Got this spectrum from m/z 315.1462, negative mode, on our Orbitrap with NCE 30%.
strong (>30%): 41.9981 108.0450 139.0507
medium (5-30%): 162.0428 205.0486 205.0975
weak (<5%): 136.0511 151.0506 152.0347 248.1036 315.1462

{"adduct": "[M-H]-", "candidate_formulas": "C16H20N4O3 (-0.2 ppm), C9H26ClN6O2P (-2.7 ppm), C13H21FN4O4 (-3.8 ppm); 19 CHNOPSFCl formulas within 5 ppm", "formula": "C16H20N4O3", "precursor_ion": "C16H19N4O3-", "smiles": "C(NC(=O)c1cccc(=O)n1C)(c1nc(C2CC2)no1)C(C)C"}
